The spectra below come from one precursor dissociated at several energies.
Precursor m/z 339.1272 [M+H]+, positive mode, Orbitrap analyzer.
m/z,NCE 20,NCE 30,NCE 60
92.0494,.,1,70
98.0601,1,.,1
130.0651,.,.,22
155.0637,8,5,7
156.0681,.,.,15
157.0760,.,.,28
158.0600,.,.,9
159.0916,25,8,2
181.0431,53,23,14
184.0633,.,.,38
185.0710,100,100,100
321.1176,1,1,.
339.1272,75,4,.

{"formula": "C18H18N4OS", "smiles": "c1cnccc1Cn1cccc1C(=O)Nc1nc2c(s1)CCCC2", "name": "1-[(pyridin-4-yl)methyl]-N-(4,5,6,7-tetrahydro-1,3-benzothiazol-2-yl)-1H-pyrrole-2-carboxamide"}
